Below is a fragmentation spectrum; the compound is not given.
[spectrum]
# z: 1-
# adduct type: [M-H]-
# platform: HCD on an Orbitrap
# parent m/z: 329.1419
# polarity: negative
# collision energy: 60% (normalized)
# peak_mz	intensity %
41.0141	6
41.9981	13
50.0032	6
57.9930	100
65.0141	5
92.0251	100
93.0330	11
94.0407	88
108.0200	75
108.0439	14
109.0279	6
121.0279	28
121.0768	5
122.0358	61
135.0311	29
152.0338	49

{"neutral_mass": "330.1492", "precursor_ion": "C17H18FN4O2-", "diagnostic_ions": "41.9981 = cyanate", "formula": "C17H19FN4O2", "groups": "amide, aniline nitrogen, benzene ring, pyrimidine, aryl fluoride", "smiles": "O=C(NO)c1cnc(NC2(c3cccc(F)c3)CCCCC2)nc1"}
